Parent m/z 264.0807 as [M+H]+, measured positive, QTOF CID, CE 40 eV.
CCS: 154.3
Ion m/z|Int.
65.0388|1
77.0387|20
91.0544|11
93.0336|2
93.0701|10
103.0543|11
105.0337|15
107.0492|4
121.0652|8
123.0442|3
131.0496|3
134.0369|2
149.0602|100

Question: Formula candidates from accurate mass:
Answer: C10H7F2N7 (+1.2 ppm), C12H13N3O2S (+2.2 ppm), C11H18ClNO2S (-4.8 ppm), C5H16ClFN5O2P (+7.6 ppm); 29 CHNOPSFCl formulas within 10 ppm
Question: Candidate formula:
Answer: C12H13N3O2S
Question: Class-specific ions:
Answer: 91.0544 = benzyl/tropylium, 77.0387 = phenyl
Question: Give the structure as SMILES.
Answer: Cc1nsc(NCc2cccc3c2OCCO3)n1
